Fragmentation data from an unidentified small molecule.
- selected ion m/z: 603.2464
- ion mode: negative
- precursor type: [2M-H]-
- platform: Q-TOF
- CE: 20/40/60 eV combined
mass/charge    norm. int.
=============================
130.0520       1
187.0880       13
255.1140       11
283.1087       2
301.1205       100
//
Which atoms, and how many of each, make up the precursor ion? C32H35N4O8-
Peak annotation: 301.1205 C16H17N2O4-; 255.1140 C15H15N2O2-; 187.0880 C11H11N2O-
Neutral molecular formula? C16H18N2O4
functional_groups: carboxylic acid; amide; alcohol; benzene ring; indole; pyrrolidine
Canonical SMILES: CCc1cccc2[nH]c(C(=O)N3CCC(O)(C(=O)O)C3)cc12
